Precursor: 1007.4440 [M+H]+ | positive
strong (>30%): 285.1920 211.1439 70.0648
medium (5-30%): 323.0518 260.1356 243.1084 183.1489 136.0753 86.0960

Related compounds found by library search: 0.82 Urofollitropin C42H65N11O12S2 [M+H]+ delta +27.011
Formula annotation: C43H66N12O12S2
Chemical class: Amino acids, peptides, and analogues
How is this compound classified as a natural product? Amino acids and Peptides / Oligopeptides
Groups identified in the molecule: amide; lactam; phenol; primary amine; benzene ring; pyrrolidine
In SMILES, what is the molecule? CCC(C)C1NC(=O)C(Cc2ccc(O)cc2)NC(=O)C(N)CSSCC(C(=O)N2CCCC2C(=O)NC(CC(C)C)C(=O)NCC(N)=O)NC(=O)C(CC(N)=O)NC(=O)C(CCC(N)=O)NC1=O
Chemical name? oxystin
Organisms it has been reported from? Oxystelma esculentum
MS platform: Orbitrap ID-X
Energy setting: NCE 30
